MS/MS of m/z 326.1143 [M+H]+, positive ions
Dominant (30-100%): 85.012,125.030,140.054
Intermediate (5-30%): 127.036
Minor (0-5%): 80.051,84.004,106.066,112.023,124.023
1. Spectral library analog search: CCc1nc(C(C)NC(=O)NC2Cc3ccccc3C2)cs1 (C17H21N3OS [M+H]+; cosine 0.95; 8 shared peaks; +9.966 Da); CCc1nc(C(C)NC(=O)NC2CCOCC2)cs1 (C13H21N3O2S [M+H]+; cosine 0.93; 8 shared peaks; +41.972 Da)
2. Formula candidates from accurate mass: C17H21ClFNS (+0.9 ppm), C9H16F5N3O4 (+2.8 ppm), C15H17F2N3OS (+3.0 ppm), C18H16FN3S (+6.5 ppm); 56 CHNOPSFCl formulas within 10 ppm
3. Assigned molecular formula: C15H17F2N3OS
4. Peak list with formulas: 127.036 C7H5F2+
5. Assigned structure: CCc1nc(C(C)NC(=O)NCc2cc(F)cc(F)c2)cs1
6. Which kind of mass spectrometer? Bruker timsTOF Pro 2
7. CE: 60 eV
8. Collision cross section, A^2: 173.0
